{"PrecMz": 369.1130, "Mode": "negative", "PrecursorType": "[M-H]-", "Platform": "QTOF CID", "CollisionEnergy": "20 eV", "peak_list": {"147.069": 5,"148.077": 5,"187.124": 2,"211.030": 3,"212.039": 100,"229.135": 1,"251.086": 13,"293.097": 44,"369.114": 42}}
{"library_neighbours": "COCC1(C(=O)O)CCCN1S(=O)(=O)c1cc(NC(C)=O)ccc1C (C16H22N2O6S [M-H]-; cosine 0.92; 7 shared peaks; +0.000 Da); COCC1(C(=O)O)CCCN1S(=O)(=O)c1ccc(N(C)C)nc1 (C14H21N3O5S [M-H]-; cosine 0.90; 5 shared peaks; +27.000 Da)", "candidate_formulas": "C16H22N2O6S (+1.1 ppm), C18H20F2O6 (-6.8 ppm), C15H21F3O7 (-9.9 ppm); 120 CHNOPSFCl formulas within 10 ppm", "formula": "C16H22N2O6S", "rdbe": "7", "groups": "carboxylic acid; amide; methoxy; sulfonamide; benzene ring; pyrrolidine", "smiles": "COCC1(C(=O)O)CCCN1S(=O)(=O)c1ccc(C)c(NC(C)=O)c1"}
